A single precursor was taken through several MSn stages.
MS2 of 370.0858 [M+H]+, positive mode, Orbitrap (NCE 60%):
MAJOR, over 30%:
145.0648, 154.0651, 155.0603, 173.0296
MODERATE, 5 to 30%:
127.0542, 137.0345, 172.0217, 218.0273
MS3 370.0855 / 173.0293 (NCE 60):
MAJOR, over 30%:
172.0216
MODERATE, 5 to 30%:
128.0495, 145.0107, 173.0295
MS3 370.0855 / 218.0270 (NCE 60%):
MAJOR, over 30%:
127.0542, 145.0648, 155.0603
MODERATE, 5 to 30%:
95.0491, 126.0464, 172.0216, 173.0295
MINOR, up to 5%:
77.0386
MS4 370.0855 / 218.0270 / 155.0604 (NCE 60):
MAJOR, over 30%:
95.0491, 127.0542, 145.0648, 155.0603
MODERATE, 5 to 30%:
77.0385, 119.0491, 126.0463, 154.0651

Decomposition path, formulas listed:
C18H16N3O4S+, minus C8H9N2O4 gives C10H7NS+
C18H16N3O4S+, minus C7H8N2O2 gives C11H8NO2S+
formula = C18H15N3O4S
smiles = COc1ncccc1NC(=O)CN1c2cccc3cccc(c23)S1(=O)=O
